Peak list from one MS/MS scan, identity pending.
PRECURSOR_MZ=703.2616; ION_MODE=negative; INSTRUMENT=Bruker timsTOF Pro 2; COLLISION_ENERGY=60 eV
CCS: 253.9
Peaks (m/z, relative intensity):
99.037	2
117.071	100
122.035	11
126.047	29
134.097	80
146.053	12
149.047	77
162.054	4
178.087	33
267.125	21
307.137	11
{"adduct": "[2M-H]-", "formula": "C16H18F2N4O3", "smiles": "Cn1ncc(NC(=O)NCC(C)(C(=O)O)c2ccccc2)c1C(F)F"}
